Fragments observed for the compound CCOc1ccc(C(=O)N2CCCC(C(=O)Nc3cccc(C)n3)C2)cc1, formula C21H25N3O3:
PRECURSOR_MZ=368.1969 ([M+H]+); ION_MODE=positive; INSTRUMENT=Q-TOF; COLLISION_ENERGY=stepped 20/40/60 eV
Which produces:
strong (>30%): 121.029 [C7H5O2+] 149.061 [C9H9O2+] 368.199 [C21H26N3O3+]
medium (5-30%): 93.034 [C6H5O+] 260.129 [C15H18NO3+]
Ion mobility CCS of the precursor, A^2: 193.0
